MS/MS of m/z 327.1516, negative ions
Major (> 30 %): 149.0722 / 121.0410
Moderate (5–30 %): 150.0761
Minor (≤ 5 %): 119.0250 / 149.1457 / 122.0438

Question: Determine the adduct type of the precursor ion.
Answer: [M-H]-
Question: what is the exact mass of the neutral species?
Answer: 328.1587
Question: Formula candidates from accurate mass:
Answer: C19H21FN2O2 (+0.5 ppm), C11H25FN4O4S (+2.5 ppm), C14H22ClFN6 (+3.1 ppm), C19H24N2OS (-6.3 ppm), C11H22F2N4O5 (+9.3 ppm); 40 CHNOPSFCl formulas within 10 ppm
Question: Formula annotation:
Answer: C19H21FN2O2
Question: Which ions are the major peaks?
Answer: 149.0722 C8H9N2O-, 121.0410 C6H5N2O-
Question: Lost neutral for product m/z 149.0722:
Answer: C11H11FO
Question: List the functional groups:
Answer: amide, benzene ring, pyridine, aryl fluoride
Question: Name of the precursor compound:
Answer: 1-[4-(3-fluorophenyl)-3-methylbutanoyl]-1,2,3,4,7,8-hexahydro-1,7-naphthyridin-8-one
Question: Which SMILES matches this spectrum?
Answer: CC(CC(=O)N1CCCc2cc[nH]c(=O)c21)Cc1cccc(F)c1
Question: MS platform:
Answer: Bruker timsTOF Pro 2
Question: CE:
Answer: 40 eV
Question: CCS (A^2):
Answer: 180.5
